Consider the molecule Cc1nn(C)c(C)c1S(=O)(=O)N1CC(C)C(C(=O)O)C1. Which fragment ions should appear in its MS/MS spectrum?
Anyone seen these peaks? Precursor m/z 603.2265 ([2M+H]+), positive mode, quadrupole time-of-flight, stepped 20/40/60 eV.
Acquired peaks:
strong (>30%): 302.1168 [C12H20N3O4S+]
weak (<5%): 111.0918 [C6H11N2+] 284.1059 [C12H18N3O3S+]
